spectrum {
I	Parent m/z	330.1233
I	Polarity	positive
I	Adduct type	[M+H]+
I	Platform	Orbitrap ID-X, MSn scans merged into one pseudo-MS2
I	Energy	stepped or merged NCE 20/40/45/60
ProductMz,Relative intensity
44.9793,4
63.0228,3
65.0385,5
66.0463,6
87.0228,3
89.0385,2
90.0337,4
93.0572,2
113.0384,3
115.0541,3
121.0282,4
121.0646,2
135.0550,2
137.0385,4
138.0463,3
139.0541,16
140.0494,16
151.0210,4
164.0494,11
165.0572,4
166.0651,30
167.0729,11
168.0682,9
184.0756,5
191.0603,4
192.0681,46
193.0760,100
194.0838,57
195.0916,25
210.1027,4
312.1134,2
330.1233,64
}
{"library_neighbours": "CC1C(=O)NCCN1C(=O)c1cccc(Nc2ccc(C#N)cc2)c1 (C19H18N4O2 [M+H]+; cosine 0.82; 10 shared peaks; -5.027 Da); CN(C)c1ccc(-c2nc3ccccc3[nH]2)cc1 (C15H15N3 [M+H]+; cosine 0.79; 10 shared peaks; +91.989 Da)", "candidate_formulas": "C20H15N3O2 (-1.2 ppm), C10H21FN3O6P (+2.5 ppm), C15H15F4N3O (+2.7 ppm), C13H15N9S (-3.3 ppm), C10H24N3O5PS (-4.3 ppm); 30 CHNOPSFCl formulas within 5 ppm", "formula": "C20H15N3O2", "name": "N'-(acridin-9-yl)-4-hydroxybenzohydrazide", "smiles": "O=C(NNc1c2ccccc2nc2ccccc12)c1ccc(O)cc1"}
